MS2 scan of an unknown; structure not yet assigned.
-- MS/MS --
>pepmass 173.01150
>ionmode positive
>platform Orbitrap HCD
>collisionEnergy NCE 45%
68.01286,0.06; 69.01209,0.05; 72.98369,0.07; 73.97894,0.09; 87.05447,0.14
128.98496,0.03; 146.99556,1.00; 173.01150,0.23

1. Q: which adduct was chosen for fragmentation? [M+H]+
2. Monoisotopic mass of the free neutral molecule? 172.0040
3. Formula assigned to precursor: C6H6ClN2O2+
4. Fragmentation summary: 146.99556 C4H4ClN2O2+
5. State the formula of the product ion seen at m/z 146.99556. C4H4ClN2O2+
6. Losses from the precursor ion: C2H2 (acetylene) to 146.99556
7. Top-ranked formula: C6H5ClN2O2
8. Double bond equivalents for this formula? 5
9. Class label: Ethers
10. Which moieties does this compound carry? aryl chloride
11. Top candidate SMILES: Clc1cc2c(nn1)OCCO2
